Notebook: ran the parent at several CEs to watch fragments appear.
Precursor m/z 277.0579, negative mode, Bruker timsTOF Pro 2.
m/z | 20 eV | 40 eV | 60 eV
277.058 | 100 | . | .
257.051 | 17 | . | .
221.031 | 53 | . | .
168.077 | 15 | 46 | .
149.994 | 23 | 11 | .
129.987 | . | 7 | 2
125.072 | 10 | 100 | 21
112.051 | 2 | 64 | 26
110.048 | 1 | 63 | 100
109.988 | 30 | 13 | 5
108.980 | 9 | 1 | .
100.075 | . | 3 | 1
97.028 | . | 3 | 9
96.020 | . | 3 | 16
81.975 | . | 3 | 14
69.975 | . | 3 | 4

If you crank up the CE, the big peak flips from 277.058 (C9H11F2N4O2S-) to 110.048 (C5H6N2O-).
ADDUCT: [M-H]-
FORMULA: C9H12F2N4O2S
SMILES: CCC1(O)CN(C(=O)Nc2nnc(C(F)F)s2)C1
